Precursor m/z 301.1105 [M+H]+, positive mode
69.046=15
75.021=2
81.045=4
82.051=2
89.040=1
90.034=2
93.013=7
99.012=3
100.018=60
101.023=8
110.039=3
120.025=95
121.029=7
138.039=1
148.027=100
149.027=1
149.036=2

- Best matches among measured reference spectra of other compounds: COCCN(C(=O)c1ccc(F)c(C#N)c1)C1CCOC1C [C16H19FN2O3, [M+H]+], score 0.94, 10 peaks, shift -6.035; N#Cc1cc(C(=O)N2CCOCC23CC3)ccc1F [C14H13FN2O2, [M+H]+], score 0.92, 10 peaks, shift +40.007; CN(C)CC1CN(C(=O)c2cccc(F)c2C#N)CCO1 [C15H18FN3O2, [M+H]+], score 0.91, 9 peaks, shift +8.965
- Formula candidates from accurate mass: C16H17N2O2P (+1.5 ppm), C15H13FN4O2 (+3.2 ppm), C18H12N4O (+7.0 ppm), C12H19F3O3S (+8.4 ppm), C12H14F6N2 (-9.6 ppm); 43 CHNOPSFCl formulas within 10 ppm
- Which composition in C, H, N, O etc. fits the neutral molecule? C15H13FN4O2
- Give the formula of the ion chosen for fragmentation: C15H14FN4O2+
- Index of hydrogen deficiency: 11
- Propose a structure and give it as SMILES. N#Cc1cc(C(=O)NC2CC(O)C2n2cccn2)ccc1F
- Instrument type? Bruker timsTOF Pro 2
- Which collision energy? 60 eV
